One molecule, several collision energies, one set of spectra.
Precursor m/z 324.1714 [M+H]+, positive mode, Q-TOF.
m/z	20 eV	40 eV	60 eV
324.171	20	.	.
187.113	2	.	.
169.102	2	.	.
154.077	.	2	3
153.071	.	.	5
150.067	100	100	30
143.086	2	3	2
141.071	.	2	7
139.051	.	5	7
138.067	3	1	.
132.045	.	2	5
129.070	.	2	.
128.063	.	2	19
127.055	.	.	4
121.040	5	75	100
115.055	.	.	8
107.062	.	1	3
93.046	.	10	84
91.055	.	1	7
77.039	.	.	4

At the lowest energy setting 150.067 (C7H8N3O+) is the base peak; at the highest, 121.040 (C6H5N2O+) is.
fragments: 150.067 C7H8N3O+, 128.063 C10H8+, 121.040 C6H5N2O+, 93.046 C5H5N2+
formula: C19H21N3O2
smiles: Cc1ccc(C(=O)N2CC3(CCOCC3)C2c2ccccc2)nn1
name: 2-(6-methylpyridazine-3-carbonyl)-1-phenyl-7-oxa-2-azaspiro[3.5]nonane
